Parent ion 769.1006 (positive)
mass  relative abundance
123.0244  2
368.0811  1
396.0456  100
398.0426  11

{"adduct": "[2M+Na]+", "formula": "C17H15N3O3S2", "smiles": "O=c1[nH]c(SCc2cccc([N+](=O)[O-])c2)nc2sc3c(c12)CCCC3", "instrument": "Bruker timsTOF Pro 2", "collision_energy": "20/40/60 eV combined", "ccs": "258.9"}
